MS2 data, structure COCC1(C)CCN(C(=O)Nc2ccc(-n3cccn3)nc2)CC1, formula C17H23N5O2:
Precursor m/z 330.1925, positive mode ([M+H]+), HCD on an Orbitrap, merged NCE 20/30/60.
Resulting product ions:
(104.049 2) [C7H6N+]
(112.112 4) [C7H14N+]
(116.049 2)
(117.057 27)
(131.060 5)
(134.060 2) [C8H8NO+]
(137.034 10)
(144.138 26) [C8H18NO+]
(151.050 5)
(158.047 6)
(159.055 4) [C9H7N2O+]
(160.050 6) [C8H6N3O+]
(187.062 100) [C9H7N4O+]
(330.193 15) [C17H24N5O2+]
